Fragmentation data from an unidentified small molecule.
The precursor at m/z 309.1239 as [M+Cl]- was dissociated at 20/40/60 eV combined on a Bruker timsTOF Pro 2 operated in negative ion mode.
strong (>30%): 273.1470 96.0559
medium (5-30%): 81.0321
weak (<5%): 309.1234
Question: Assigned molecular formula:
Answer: C13H18N6O
Question: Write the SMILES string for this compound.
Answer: Cn1nccc1NC(=O)NCC1CCn2ccnc2C1
